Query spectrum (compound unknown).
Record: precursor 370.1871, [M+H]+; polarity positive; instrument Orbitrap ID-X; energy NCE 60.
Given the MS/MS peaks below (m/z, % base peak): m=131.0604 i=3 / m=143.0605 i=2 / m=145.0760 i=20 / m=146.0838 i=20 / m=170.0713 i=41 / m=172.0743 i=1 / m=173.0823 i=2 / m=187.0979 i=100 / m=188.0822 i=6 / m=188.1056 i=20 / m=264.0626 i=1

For [M+H]+ the neutral molecule weighs 370.1871 - 1.0073 = 369.1798.
Only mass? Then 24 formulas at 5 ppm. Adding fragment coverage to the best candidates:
C17H25F2N5S -0.1 ppm, 97%
C19H23N5O3 -0.7 ppm, 100%
C10H25FN9O3P -1.0 ppm, 89%
C13H24N9O2P +2.1 ppm, 100%
Rather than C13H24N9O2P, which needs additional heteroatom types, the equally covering C19H23N5O3 is selected (-0.7 ppm, RDBE 11).
Peak-by-peak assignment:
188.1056 C10H12N4+, loss of C9H12NO3
187.0979 C10H11N4+, loss of C9H13NO3
170.0713 C10H8N3+, loss of C9H16N2O3
Which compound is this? trimetrexate, C19H23N5O3, SMILES c1c(NCc2ccc3nc(N)nc(N)c3c2C)cc(OC)c(OC)c1OC.
